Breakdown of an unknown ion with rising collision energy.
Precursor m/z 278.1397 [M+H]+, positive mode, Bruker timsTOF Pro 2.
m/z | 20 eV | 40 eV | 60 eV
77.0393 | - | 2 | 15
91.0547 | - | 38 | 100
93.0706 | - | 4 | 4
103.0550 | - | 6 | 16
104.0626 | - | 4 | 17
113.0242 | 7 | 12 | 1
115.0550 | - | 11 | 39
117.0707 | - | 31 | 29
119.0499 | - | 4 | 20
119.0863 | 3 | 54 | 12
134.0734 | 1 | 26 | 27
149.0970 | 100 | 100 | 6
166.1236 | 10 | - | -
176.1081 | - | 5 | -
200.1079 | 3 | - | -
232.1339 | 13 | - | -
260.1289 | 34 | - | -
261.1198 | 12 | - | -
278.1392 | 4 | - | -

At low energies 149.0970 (C10H13O+) dominates the spectrum; 91.0547 (C7H7+) does so at high energies.
{"fragments": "260.1289 C15H18NO3+, 232.1339 C14H18NO2+, 166.1236 C10H16NO+, 149.0970 C10H13O+, 134.0734 C9H10O+, 119.0863 C9H11+, 119.0499 C8H7O+, 117.0707 C9H9+", "formula": "C15H19NO4", "smiles": "COc1cc(CCNC(=O)C2CC2C(=O)O)ccc1C"}
